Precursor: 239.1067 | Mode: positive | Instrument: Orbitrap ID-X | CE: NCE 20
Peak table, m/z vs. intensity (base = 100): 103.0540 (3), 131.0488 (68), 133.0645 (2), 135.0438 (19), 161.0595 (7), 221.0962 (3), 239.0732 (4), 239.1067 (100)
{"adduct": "[M+H]+", "candidate_formulas": "C16H14O2 (+0.2 ppm), C7H16FN4O2P (-0.3 ppm), C6H12F2N6O2 (+1.9 ppm); 10 CHNOPSFCl formulas within 5 ppm", "formula": "C16H14O2", "neutral_losses": "C6H6 (benzene) to 161.0595", "diagnostic_ions": "135.0438 = methylenedioxybenzyl or methoxybenzoyl", "smiles": "COc1ccc(C(=O)C=Cc2ccccc2)cc1", "name": "4'-Methoxychalcone"}
